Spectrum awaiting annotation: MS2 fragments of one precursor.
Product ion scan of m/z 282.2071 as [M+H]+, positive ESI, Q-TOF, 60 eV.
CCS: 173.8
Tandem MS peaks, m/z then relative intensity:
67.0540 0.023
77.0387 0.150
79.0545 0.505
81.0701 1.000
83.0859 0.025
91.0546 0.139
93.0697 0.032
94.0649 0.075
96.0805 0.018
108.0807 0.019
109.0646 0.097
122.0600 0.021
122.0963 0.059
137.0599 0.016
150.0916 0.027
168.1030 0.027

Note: [M+H]+ assumed; M = 282.2071 - 1.0073 = 281.1998 Da.
Entry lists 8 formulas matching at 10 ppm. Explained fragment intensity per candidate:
C9H27N7OS +0.2 ppm, 3%
C16H27NO3 +2.6 ppm, 99%
C14H24FN5 -6.2 ppm, 92%
m/z 137.0599 -> C8H9O2+ (from C16H27NO3); no match within C14H24FN5.
Assigned: C16H27NO3; ppm error +2.6; rings + double bonds 4.
Working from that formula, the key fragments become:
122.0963 C8H12N+, loss of C8H16O3
109.0646 C7H9O+, loss of C9H19NO2
94.0649 C6H8N+, loss of C10H20O3
91.0546 C7H7+, loss of C9H21NO3
81.0701 C6H9+, loss of C10H19NO3
79.0545 C6H7+, loss of C10H21NO3
77.0387 C6H5+, loss of C10H23NO3
Identified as CN(C(=O)C1CCC(C(=O)O)CC1)C1CCC(C)(C)C1 (molecular formula C16H27NO3).
Stereo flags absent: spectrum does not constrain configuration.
